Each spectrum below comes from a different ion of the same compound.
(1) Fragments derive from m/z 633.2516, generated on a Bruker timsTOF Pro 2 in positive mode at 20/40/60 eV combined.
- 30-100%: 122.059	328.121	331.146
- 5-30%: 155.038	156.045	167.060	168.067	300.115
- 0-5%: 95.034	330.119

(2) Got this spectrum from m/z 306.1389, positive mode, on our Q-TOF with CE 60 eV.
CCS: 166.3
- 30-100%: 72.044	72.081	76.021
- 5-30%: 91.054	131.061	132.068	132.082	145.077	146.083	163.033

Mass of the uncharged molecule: 305.1312 from 633.2516 as [2M+Na]+; 305.1316 from 306.1389 as [M+H]+.
{"formula": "C14H19N5OS", "fragments": "from the [M+H]+ precursor, 91.054 C7H7+, 72.081 C4H10N+, 72.044 C3H6NO+", "smiles": "Cc1cccc(C)c1-n1nnnc1SC(C)C(=O)N(C)C", "name": "2-{[1-(2,6-dimethylphenyl)-1H-1,2,3,4-tetrazol-5-yl]sulfanyl}-N,N-dimethylpropanamide"}
